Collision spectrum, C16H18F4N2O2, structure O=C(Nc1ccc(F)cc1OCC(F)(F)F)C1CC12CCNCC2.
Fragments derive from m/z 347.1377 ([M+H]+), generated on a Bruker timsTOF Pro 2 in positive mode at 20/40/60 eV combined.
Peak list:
79.0546 11
81.0703 24
93.0702 5
109.0652 31
110.0969 11
138.0353 16
138.0916 65
188.0324 11
208.0384 8
236.0335 5
318.1117 28
347.1380 100
